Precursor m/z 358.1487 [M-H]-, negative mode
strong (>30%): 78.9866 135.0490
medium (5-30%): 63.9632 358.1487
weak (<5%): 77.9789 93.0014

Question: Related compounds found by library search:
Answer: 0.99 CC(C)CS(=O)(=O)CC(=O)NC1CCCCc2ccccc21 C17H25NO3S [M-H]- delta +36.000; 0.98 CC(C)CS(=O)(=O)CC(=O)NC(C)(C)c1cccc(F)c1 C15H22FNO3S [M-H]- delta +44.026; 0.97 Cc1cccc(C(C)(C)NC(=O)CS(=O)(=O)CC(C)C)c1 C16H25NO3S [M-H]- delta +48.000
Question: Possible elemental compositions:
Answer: C20H25NO3S (+1.3 ppm), C15H28F3NOS2 (-1.3 ppm), C14H25ClF3N3O2 (-7.7 ppm); 62 CHNOPSFCl formulas within 10 ppm
Question: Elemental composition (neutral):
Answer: C20H25NO3S
Question: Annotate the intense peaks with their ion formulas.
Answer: 135.0490 C5H11O2S-, 78.9866 CH3O2S-, 77.9789 CH2O2S-, 63.9632 O2S-
Question: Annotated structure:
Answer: CC(C)CS(=O)(=O)CC(=O)NC(C)(c1ccccc1)c1ccccc1
Question: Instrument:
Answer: Bruker timsTOF Pro 2
Question: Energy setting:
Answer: stepped 20/40/60 eV
Question: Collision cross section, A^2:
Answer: 185.5
